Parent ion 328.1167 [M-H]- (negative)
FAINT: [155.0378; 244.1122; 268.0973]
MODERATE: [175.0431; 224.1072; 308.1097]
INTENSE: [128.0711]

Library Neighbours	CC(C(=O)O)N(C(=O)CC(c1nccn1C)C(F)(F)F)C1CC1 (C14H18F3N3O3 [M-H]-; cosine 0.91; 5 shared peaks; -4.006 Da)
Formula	C16H18F3NO3
Precursor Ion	C16H17F3NO3-
Fragments	308.1097 C16H16F2NO3-, 224.1072 C15H14NO-, 128.0711 C6H10NO2-
Neutral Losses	FH (hydrogen fluoride) to 308.1097
Rdbe	7
Smiles	O=C(O)C1CCCN(C(=O)CC(c2ccccc2)C(F)(F)F)C1
Instrument	Orbitrap ID-X
Collision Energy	30% (normalized)
